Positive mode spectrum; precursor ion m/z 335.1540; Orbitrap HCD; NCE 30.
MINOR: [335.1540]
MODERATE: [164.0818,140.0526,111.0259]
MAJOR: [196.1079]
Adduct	[M+H]+
Formula	C16H22N4O2S
Smiles	COCCn1nc(C)c(NC(=O)N2CCc3sccc3C2)c1C
